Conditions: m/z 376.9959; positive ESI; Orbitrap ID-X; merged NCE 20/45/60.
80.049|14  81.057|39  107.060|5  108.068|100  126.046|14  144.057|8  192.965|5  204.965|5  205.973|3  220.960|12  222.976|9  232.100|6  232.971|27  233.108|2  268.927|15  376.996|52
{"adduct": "[M+H]+", "formula": "C16H13BrN2O2S", "fragments": "268.927 C10H6BrO2S+, 205.973 C10H7Br+, 204.965 C10H6Br+, 126.046 C10H6+, 108.068 C6H8N2+, 107.060 C6H7N2+, 80.049 C5H6N+", "groups": "sulfonamide, benzene ring, pyridine, aryl bromide", "smiles": "Cc1cccc(NS(=O)(=O)c2ccc(Br)c3ccccc23)n1"}
